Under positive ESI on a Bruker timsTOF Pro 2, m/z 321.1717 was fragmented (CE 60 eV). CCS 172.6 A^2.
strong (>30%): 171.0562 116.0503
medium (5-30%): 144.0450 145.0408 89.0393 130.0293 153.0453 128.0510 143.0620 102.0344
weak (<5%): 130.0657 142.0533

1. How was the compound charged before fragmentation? [M+H]+
2. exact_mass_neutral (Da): 320.1637
3. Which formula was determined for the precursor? C19H21N4O+
4. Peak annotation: 171.0562 C10H7N2O+, 153.0453 C10H5N2+, 144.0450 C9H6NO+, 143.0620 C9H7N2+, 130.0293 C8H4NO+, 128.0510 C9H6N+, 116.0503 C8H6N+, 89.0393 C7H5+
5. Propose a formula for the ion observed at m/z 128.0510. C9H6N+
6. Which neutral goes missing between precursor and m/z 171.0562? C9H14N2
7. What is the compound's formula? C19H20N4O
8. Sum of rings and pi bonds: 12
9. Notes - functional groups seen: amide; tertiary amine; benzene ring; pyrazole
10. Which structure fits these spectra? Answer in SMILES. CN(C)Cc1ccccc1NC(=O)c1ccccc1-n1cccn1
